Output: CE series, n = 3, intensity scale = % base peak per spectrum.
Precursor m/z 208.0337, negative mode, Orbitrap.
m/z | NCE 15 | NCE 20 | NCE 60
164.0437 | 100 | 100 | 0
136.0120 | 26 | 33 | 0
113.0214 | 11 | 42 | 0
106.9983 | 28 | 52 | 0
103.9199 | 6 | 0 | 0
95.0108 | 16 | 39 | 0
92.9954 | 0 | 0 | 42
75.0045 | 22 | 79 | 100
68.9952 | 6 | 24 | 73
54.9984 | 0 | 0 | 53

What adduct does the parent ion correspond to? [M-H]-. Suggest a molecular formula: C6H6F3N3O2. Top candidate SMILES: CCn1nnc(C(=O)O)c1C(F)(F)F.
